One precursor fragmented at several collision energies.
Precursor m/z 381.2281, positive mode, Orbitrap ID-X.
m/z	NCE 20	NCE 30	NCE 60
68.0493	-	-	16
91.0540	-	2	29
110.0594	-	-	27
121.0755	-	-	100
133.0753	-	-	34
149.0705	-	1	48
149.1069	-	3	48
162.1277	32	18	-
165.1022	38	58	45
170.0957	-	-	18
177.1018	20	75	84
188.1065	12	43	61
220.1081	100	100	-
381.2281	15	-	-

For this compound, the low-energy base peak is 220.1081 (C11H14N3O2+) and the high-energy base peak is 121.0755 (C7H9N2+).
{"adduct": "[M+H]+", "fragments": "220.1081 C11H14N3O2+; 188.1065 C12H14NO+; 177.1018 C10H13N2O+; 170.0957 C12H12N+; 165.1022 C9H13N2O+; 162.1277 C11H16N+; 149.1069 C9H13N2+; 149.0705 C8H9N2O+", "formula": "C22H28N4O2", "smiles": "O=C(NCc1cccnc1N1CCOCC1)N1CCCC1Cc1ccccc1"}
